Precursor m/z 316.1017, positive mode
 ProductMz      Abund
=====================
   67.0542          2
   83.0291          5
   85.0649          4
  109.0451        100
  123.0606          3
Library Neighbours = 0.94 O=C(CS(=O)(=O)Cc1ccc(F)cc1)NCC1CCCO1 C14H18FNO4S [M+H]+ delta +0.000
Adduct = [M+H]+
Neutral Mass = 315.0941
Formula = C14H18FNO4S
Smiles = O=C(CS(=O)(=O)Cc1cccc(F)c1)NCC1CCCO1
Name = 2-[(3-fluorophenyl)methanesulfonyl]-N-[(oxolan-2-yl)methyl]acetamide
Instrument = Bruker timsTOF Pro 2
Collision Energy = 40 eV
Ccs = 166.6
